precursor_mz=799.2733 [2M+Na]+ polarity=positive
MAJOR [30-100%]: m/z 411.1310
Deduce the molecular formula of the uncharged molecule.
C18H20F4N2O3
MS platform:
Bruker timsTOF Pro 2
CE:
40 eV
Collision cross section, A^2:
260.8
